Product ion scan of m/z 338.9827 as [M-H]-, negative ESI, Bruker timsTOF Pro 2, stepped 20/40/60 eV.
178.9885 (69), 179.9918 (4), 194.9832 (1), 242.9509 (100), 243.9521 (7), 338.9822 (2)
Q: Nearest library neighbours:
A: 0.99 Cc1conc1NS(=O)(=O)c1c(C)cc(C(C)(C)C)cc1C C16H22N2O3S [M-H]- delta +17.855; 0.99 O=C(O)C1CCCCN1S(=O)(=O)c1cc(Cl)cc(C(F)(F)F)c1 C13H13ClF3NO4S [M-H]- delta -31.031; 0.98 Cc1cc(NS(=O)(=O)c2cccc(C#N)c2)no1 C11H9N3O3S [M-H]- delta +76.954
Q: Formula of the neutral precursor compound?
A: C11H8ClF3N2O3S
Q: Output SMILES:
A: Cc1oncc1NS(=O)(=O)c1ccc(Cl)c(C(F)(F)F)c1
